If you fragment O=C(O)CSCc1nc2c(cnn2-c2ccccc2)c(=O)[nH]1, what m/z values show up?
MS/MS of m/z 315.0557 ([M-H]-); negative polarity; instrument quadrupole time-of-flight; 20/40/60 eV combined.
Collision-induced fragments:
HIGH, 30-100%: m/z 225.078 [C12H9N4O-]
MID, 5-30%: m/z 141.046 271.066 [C13H11N4OS-]
